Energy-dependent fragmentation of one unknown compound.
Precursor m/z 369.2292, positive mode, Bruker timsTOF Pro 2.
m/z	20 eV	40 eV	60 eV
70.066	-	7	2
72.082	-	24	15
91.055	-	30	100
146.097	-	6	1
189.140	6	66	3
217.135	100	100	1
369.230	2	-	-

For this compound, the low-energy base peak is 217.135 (C13H17N2O+) and the high-energy base peak is 91.055 (C7H7+).
adduct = [M+H]+
fragments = 217.135 C13H17N2O+; 189.140 C12H17N2+; 91.055 C7H7+; 72.082 C4H10N+
formula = C21H28N4O2
smiles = CN(Cc1noc(C2CCCCC2)n1)C1CCN(Cc2ccccc2)C1=O
